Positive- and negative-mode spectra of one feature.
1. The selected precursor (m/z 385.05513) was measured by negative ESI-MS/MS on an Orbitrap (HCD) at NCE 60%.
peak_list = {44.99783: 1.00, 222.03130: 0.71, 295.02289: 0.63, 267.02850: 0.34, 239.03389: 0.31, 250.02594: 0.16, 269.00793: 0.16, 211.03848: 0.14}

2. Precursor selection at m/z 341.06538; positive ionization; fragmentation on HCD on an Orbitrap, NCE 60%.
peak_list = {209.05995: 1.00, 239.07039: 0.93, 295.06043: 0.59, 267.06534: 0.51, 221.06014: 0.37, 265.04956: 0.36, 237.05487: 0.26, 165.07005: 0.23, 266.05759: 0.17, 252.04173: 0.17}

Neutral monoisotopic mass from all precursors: 340.0569 from 385.05513 as [M+HCOO]-, 340.0581 from 341.06538 as [M+H]+.
formula: C18H12O7
fragments: from the [M+HCOO]- precursor, 295.02289 C16H7O6-, 267.02850 C15H7O5-, 239.03389 C14H7O4-, 222.03130 C14H6O3-, 44.99783 CHO2-
smiles: COc1c2c(cc3oc4cccc(O)c4c(=O)c13)OC1OC=CC21O
name: Austocystin I
